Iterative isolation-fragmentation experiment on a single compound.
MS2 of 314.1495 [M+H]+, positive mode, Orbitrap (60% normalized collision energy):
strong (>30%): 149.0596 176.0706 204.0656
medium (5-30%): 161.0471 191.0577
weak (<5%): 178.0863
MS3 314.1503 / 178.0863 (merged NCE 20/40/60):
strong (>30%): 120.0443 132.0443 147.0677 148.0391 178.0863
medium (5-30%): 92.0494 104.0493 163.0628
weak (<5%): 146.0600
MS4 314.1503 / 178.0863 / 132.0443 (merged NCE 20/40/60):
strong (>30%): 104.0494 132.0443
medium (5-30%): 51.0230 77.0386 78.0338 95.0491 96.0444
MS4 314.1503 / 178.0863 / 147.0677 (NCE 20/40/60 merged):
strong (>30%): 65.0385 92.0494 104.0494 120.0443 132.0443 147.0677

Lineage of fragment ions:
C17H20N3O3+, minus C7H8N2O gives C10H12NO2+, minus C2H6O gives C8H6NO+
C17H20N3O3+, minus C7H8N2O gives C10H12NO2+, minus CH3O gives C9H9NO+
- From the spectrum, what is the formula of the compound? C17H19N3O3
- SMILES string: COc1cc2cc(C(=O)NCCn3cccc3)[nH]c2cc1OC
